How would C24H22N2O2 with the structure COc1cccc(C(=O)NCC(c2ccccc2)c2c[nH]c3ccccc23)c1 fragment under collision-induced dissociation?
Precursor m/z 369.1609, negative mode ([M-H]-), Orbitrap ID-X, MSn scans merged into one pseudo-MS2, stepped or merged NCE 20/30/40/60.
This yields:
220.0759[100%] C15H10NO-|41.9982[49%] CNO-|205.0886[37%] C15H11N-|192.0811[25%] C14H10N-|
369.1590[16%] C24H21N2O2-|206.0965[14%] C15H12N-|150.0549[13%] C8H8NO2-|142.0293[5%]|
65.9982[3%]|218.0602[3%] C15H8NO-|116.0502[2%] C8H6N-|193.0651[2%]|
115.0423[2%] C8H5N-
